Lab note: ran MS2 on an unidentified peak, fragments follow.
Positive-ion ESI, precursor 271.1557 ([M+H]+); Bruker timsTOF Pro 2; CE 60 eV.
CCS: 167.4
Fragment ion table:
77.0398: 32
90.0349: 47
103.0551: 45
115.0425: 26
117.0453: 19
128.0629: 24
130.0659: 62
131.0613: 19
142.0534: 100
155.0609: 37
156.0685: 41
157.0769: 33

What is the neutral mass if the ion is [M+H]+? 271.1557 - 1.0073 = 270.1484 Da.
Elemental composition C15H18N4O (+1.3 ppm, RDBE 9), picked from 16 formulas within 10 ppm.
Fragment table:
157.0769 C10H9N2+, loss of C5H10N2O
156.0685 C10H8N2+, loss of C5H11N2O
155.0609 C10H7N2+, loss of C5H12N2O
142.0534 C9H6N2+, loss of C6H13N2O
131.0613 C8H7N2+, loss of C7H12N2O
130.0659 C9H8N+, loss of C6H11N3O
115.0425 C8H5N+, loss of C7H14N3O
90.0349 C6H4N+, loss of C9H15N3O
77.0398 C6H5+, loss of C9H14N4O; phenyl
Assign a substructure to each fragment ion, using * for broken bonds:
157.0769 *c1ccc(-n2cc(C)cn2)cc1
156.0685 *c1ccc(-n2cc(C)cn2)cc1
155.0609 *c1ccc(-n2cc(C)cn2)cc1
142.0534 *c1ccc(-n2cc(*)cn2)cc1
The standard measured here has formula C15H18N4O and structure Cc1cnn(-c2ccc(C(=O)N3CCC(N)C3)cc2)c1.
